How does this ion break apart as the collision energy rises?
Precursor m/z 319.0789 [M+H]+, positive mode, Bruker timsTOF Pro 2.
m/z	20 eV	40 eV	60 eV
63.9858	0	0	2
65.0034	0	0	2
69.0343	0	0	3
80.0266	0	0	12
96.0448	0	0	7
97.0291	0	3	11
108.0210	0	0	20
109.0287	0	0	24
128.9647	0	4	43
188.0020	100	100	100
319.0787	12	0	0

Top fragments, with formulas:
188.0020 C6H6NO4S+; 128.9647 C4HO3S+; 109.0287 C6H5O2+; 108.0210 C6H4O2+; 80.0266 C5H4O+
What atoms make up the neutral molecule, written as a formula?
C12H18N2O4S2
Suggested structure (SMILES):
CCC1CN(C(=O)c2cc(S(N)(=O)=O)oc2C)CCS1
